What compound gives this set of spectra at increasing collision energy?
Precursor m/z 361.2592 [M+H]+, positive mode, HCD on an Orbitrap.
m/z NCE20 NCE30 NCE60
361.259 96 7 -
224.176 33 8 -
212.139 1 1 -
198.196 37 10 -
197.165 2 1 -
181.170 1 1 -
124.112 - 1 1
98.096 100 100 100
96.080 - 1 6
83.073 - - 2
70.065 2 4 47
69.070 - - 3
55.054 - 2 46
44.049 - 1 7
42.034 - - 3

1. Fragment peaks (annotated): 224.176 C12H22N3O+, 198.196 C11H24N3+, 98.096 C6H12N+, 70.065 C4H8N+, 55.054 C4H7+
2. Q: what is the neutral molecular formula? C20H32N4O2
3. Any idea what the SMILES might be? COCc1cccc(NC(=O)NC2CCN(C3CCN(C)CC3)CC2)c1
